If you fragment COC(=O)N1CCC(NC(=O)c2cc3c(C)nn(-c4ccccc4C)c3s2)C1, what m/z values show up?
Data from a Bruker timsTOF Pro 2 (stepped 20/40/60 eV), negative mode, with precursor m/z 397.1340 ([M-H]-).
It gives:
227.0655:100[C13H11N2S-] 397.1348:21[C20H21N4O3S-] 94.9843:17 136.0108:16[C6H4N2S-]
Collision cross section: 208.7
